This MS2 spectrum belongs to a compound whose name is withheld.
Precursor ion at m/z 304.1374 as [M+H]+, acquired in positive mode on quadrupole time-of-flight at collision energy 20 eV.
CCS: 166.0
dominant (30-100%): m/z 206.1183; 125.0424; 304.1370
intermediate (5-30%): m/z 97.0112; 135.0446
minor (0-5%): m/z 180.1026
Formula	C17H21NO2S
Groups	carboxylic acid; tertiary amine; benzene ring; thiophene
Smiles	CCN(Cc1cccc(C(=O)O)c1)C(C)Cc1ccsc1
